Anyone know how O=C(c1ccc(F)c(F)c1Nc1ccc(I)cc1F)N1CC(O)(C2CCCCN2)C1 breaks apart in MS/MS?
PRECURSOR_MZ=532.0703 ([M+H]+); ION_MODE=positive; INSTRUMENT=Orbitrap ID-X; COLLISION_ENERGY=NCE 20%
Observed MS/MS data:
84.0804 999 C5H10N+
95.0852 43 C7H11+
110.0961 60 C7H12N+
112.1118 162 C7H14N+
122.0962 170 C8H12N+
126.0911 54 C7H12NO+
137.1072 49 C8H13N2+
139.1227 70 C8H15N2+
140.1068 374 C8H14NO+
157.1335 58 C8H17N2O+
249.0399 536 C13H6F3NO+
532.0716 96 C21H22F3IN3O2+
